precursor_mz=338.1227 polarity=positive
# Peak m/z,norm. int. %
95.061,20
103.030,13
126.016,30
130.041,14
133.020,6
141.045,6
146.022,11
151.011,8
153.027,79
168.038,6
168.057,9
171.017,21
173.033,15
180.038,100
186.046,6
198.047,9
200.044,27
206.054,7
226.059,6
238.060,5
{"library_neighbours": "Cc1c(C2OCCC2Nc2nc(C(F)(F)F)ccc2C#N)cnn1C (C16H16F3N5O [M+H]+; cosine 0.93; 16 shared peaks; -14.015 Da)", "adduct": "[M+H]+", "candidate_formulas": "C15H14F3N5O (+1.1 ppm), C11H20ClF4N3O2 (-7.7 ppm), C11H19N3O9 (+9.8 ppm); 61 CHNOPSFCl formulas within 10 ppm", "formula": "C15H14F3N5O", "fragments": "200.044 C8H5F3N3+, 173.033 C7H4F3N2+, 171.017 C7H2F3N2+", "smiles": "Cn1cc(C2OCCC2Nc2nc(C(F)(F)F)ccc2C#N)cn1", "instrument": "Bruker timsTOF Pro 2", "collision_energy": "60 eV", "ccs": "174.1"}
